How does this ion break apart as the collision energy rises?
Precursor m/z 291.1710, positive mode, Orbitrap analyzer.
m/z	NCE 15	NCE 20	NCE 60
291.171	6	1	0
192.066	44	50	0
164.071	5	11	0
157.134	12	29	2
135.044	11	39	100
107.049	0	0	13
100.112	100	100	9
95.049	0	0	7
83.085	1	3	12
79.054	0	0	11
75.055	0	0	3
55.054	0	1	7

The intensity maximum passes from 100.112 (C6H14N+) at low energy to 135.044 (C8H7O2+) at high energy.
What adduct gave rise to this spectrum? [M+H]+
Deduce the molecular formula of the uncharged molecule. C16H22N2O3
SMILES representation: Cc1ccc(O)c(C(=O)NCC(=O)NC2CCCCC2)c1
Name: N-cyclohexyl-2-[(2-hydroxy-5-methylphenyl)formamido]acetamide
